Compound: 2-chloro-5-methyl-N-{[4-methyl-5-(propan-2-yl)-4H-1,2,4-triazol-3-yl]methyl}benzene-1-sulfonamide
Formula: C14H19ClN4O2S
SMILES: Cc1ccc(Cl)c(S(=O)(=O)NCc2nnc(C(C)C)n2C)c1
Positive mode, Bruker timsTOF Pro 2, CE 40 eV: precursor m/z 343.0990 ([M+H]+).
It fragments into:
343.099	30
153.114	64
139.099	100
138.103	97
126.103	39
126.091	39
125.016	18
111.067	16
